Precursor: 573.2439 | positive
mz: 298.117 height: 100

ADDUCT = [2M+Na]+
NEUTRAL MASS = 275.1270
FORMULA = C14H17N3O3
PRECURSOR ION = C28H34N6NaO6+
FRAGMENTS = 298.117 C14H17N3NaO3+
RDBE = 8
INSTRUMENT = Bruker timsTOF Pro 2
COLLISION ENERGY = 20 eV
CCS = 229.4
